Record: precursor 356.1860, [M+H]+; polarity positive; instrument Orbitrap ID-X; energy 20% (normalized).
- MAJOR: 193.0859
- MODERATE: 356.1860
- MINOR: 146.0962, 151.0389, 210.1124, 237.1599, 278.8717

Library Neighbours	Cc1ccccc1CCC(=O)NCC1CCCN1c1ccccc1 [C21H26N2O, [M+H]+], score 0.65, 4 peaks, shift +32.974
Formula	C21H25NO4
Fragments	193.0859 C11H13O3+; 151.0389 C8H7O3+
Smiles	CCCOc1ccc(C(=O)NCC2OCCc3ccccc32)cc1OC
